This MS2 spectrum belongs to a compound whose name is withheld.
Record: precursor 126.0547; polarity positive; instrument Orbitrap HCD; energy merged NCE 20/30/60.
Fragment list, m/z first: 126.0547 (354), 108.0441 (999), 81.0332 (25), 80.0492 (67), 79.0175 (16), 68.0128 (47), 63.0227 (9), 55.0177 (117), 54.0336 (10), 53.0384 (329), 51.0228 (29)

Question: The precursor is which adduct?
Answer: [M+H]+
Question: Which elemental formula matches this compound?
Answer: C6H7NO2
Question: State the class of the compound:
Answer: Pyridines and derivatives / Hydroxypyridines
Question: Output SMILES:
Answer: OCc1ccc(O)cn1
Question: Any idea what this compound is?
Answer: 6-(hydroxymethyl)pyridin-3-ol
